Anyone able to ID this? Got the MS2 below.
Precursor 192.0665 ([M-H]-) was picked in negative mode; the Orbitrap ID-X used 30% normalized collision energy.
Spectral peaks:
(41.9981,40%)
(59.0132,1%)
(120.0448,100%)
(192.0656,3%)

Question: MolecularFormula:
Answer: C10H11NO3
Question: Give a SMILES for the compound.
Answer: O=C(O)CCNC(=O)c1ccccc1
Question: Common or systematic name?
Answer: Betamipron
